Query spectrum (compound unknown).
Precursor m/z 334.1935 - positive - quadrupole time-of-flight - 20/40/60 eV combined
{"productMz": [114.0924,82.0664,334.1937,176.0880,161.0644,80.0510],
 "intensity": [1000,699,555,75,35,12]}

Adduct [M+H]+ -> M = 334.1935 - 1.0073 = 333.1862 Da
Elemental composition C18H24FN3O2 (+2.9 ppm, RDBE 8), picked from 27 formulas within 10 ppm.
Here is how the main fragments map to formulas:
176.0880 C11H11FN+, loss of C7H14N2O2
161.0644 C10H8FN+, loss of C8H17N2O2
114.0924 C6H12NO+, loss of C12H13FN2O
82.0664 C5H8N+, loss of C13H17FN2O2
Verdict: COC1CC(C(=O)NCCc2cn(C)c3cc(F)ccc23)N(C)C1 (formula C18H24FN3O2).
